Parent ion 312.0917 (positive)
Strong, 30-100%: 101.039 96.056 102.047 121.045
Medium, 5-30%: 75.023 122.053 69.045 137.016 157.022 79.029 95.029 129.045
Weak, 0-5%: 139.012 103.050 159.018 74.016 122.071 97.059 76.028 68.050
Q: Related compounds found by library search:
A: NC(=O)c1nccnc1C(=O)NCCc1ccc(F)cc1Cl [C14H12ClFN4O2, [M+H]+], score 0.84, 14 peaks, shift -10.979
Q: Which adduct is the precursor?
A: [M+H]+
Q: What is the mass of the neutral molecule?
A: 311.0837
Q: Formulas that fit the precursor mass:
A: C7H15ClFN9S (+0.2 ppm), C14H15ClFN3O2 (+2.4 ppm), C13H18N3O2PS (-4.2 ppm), C15H18FNOS2 (+9.8 ppm); 52 CHNOPSFCl formulas within 10 ppm
Q: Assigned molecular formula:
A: C14H15ClFN3O2
Q: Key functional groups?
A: ester, methoxy, benzene ring, pyrazole, aryl fluoride, aryl chloride
Q: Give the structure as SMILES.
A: COC(=O)Cn1ccc(NC(C)c2cccc(Cl)c2F)n1
Q: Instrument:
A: Bruker timsTOF Pro 2
Q: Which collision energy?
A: 60 eV
Q: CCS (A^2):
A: 164.8
